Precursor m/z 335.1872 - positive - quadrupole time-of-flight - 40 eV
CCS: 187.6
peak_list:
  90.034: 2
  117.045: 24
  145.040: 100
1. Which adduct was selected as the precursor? [M+H]+
2. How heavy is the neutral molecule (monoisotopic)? 334.1794
3. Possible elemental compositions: C12H24ClFN8 (+0.8 ppm), C20H22N4O (+1.7 ppm), C10H23FN10S (-3.8 ppm); 33 CHNOPSFCl formulas within 10 ppm
4. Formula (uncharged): C20H22N4O
5. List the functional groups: amide; aniline nitrogen; benzene ring; piperazine; imidazole
6. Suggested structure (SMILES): Cc1cccc(N2CCN(C(=O)c3ccc4[nH]cnc4c3)CC2)c1C
